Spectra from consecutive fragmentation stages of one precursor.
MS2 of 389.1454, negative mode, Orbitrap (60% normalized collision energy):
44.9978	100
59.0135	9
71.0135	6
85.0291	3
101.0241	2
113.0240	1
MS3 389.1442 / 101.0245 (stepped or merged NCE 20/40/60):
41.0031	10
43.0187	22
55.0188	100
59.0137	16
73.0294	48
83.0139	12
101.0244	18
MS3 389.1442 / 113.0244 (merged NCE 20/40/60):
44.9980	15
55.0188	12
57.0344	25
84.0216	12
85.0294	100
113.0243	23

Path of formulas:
C17H25O10-, minus C13H20O7 gives C4H5O3-
C17H25O10-, minus C12H20O7 gives C5H5O3-
- How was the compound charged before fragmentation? [M+HCOO]-
- What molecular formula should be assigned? C16H24O8
- What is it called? (-)-erythro-Anethole glycol 2-glucoside
- Resolved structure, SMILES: COc1ccc(C(O)C(C)OC2OC(CO)C(O)C(O)C2O)cc1
